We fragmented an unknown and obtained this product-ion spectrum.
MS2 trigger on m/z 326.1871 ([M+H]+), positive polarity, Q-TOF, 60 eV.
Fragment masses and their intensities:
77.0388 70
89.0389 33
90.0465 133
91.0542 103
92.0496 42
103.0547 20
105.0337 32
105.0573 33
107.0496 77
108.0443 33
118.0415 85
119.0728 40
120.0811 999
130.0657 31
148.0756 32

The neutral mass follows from [M+H]+ as 326.1871 - 1.0073 = 325.1798 Da.
The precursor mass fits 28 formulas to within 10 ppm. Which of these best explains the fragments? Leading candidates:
C16H24FN3O3 -1.1 ppm, 100%
C19H23N3O2 +2.4 ppm, 100%
C17H28NO3P -2.6 ppm, 100%
C14H24ClN7 +5.1 ppm, 100%
The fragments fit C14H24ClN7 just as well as C19H23N3O2, but the true formula is C19H23N3O2 (+2.4 ppm, RDBE 10).
Assign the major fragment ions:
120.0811 C8H10N+, loss of C11H14N2O2
119.0728 C8H9N+, loss of C11H15N2O2
107.0496 C7H7O+, loss of C12H17N3O
92.0496 C6H6N+, loss of C13H18N2O2
91.0542 C7H7+, loss of C12H17N3O2; benzyl/tropylium
90.0465 C7H6+, loss of C12H18N3O2
77.0388 C6H5+, loss of C13H19N3O2; phenyl
Verdict: CNC(=O)c1ccc(CNC2CCCOC2c2ccncc2)cc1 (formula C19H23N3O2).
